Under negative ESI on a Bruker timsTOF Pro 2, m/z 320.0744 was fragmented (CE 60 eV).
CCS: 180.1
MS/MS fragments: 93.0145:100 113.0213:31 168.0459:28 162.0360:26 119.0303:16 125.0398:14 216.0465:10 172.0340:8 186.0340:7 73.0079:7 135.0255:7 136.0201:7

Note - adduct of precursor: [M-H]-. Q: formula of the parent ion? C16H12F2NO4-. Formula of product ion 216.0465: C12H7FNO2-. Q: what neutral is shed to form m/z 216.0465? C4H5FO2. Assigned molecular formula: C16H13F2NO4. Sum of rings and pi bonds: 10. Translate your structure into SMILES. O=C(O)c1coc(C(=O)N(Cc2c(F)cccc2F)C2CC2)c1.
